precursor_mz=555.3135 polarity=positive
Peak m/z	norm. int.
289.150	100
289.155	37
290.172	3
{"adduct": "[2M+Na]+", "formula": "C14H22N2O3", "precursor_ion": "C28H44N4NaO6+", "rdbe": "5", "instrument": "Bruker timsTOF Pro 2", "collision_energy": "stepped 20/40/60 eV", "ccs": "235.0"}
